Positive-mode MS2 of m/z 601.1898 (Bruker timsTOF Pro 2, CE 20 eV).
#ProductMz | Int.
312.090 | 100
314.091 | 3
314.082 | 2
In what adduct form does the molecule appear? [2M+Na]+. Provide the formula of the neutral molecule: C13H15N5OS. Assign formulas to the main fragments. 312.090 C13H15N5NaOS+.
